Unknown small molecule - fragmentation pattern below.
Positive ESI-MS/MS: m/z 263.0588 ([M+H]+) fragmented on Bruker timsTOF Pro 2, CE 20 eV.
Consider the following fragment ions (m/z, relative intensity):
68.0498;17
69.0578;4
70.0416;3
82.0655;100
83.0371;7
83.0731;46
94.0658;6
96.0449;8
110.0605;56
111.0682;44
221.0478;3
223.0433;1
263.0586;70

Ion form [M+H]+; neutral M computed as 263.0588 - 1.0073 = 262.0515.
Tolerance 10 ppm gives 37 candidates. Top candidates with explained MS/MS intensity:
C8H8F2N4O4 +0.6 ppm, 100%
C6H10F4N4OS +1.4 ppm, 100%
C13H11ClN2O2 +2.4 ppm, 100%
C12H11N2O3P +3.0 ppm, 100%
C7H11F4N2O2P +8.0 ppm, 100%
Both C13H11ClN2O2 and C8H8F2N4O4 annotate the same product ions, yet the formula is C13H11ClN2O2 (+2.4 ppm, RDBE 9).
Main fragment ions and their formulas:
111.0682 C6H9NO+, loss of C7H3ClNO
110.0605 C6H8NO+, loss of C7H4ClNO
96.0449 C5H6NO+, loss of C8H6ClNO
94.0658 C6H8N+, loss of C7H4ClNO2
83.0731 C5H9N+, loss of C8H3ClNO2
83.0371 C4H5NO+, loss of C9H7ClNO
82.0655 C5H8N+, loss of C8H4ClNO2
69.0578 C4H7N+, loss of C9H5ClNO2
68.0498 C4H6N+, loss of C9H6ClNO2
Substructures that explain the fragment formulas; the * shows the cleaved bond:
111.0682 *Cc1c(C)noc1C
110.0605 *Cc1c(C)noc1C
96.0449 *c1c(C)noc1C
The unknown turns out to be 3-chloro-4-[(3,5-dimethyl-1,2-oxazol-4-yl)methoxy]benzonitrile; its formula is C13H11ClN2O2 and its SMILES is Cc1noc(C)c1COc1ccc(C#N)cc1Cl.
